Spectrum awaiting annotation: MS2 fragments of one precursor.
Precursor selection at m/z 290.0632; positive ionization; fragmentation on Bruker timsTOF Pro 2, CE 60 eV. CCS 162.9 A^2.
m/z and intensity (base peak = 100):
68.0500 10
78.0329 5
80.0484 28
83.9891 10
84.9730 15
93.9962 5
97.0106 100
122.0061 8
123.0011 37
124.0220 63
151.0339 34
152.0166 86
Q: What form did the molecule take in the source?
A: [M+H]+
Q: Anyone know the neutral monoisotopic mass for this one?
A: 289.0555
Q: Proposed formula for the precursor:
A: C10H16N3O3S2+
Q: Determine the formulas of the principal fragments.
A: 152.0166 C7H6NOS+, 151.0339 C7H7N2S+, 124.0220 C6H6NS+, 123.0011 C5H3N2S+, 83.9891 C3H2NS+
Q: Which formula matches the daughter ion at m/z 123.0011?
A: C5H3N2S+
Q: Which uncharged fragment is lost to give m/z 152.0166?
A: C3H10N2O2S
Q: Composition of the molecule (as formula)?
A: C10H15N3O3S2
Q: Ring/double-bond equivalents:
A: 5
Q: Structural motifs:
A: amide; sulfonamide; thiazole
Q: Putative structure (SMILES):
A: CNS(=O)(=O)CCNC(=O)c1csc(C2CC2)n1
